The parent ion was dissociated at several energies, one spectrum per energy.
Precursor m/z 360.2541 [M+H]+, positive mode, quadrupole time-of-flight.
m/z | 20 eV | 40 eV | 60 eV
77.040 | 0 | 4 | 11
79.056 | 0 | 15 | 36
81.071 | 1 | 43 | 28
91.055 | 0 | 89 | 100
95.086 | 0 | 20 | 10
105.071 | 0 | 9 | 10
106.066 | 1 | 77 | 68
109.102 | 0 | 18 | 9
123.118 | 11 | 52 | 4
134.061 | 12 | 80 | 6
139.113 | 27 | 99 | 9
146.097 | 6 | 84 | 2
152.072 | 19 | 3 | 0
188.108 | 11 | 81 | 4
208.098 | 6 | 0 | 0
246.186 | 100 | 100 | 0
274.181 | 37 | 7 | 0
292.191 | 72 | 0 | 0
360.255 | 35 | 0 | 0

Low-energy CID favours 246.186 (C16H24NO+), whereas high-energy CID favours 91.055 (C7H7+).
fragments: 292.191 C17H26NO3+; 274.181 C17H24NO2+; 246.186 C16H24NO+; 188.108 C12H14NO+; 152.072 C8H10NO2+; 146.097 C10H12N+; 139.113 C9H15O+; 134.061 C8H8NO+
formula: C22H33NO3
smiles: CC(C)(C)C1CC(NC(=O)C(OC2CCCC2)c2ccccc2)CCO1
